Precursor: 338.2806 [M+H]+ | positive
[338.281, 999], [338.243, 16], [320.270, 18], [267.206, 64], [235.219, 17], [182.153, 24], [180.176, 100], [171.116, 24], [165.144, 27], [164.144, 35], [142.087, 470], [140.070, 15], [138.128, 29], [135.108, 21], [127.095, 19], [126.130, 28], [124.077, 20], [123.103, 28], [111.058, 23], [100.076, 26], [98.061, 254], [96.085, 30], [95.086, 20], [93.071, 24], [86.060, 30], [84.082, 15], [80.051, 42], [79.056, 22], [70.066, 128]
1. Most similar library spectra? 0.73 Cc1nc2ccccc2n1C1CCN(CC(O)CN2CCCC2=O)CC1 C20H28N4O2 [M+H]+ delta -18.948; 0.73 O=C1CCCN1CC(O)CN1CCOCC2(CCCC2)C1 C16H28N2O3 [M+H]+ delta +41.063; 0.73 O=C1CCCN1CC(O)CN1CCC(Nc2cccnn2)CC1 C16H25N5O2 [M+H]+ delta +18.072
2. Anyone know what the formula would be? C19H35N3O2
3. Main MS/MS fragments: 267.206 C15H27N2O2+, 180.176 C12H22N+, 142.087 C7H12NO2+, 98.061 C5H8NO+, 70.066 C4H8N+
4. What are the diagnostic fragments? 70.066 = pyrrolinium (proline/pyrrolidine immonium)
5. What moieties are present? lactam; alcohol; tertiary amine; piperidine; pyrrolidine
6. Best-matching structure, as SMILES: O=C1CCCN1CC(O)CN1CCC(CCCN2CCCC2)CC1
7. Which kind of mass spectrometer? Bruker timsTOF Pro 2
8. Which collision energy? stepped 20/40/60 eV
9. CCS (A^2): 189.4
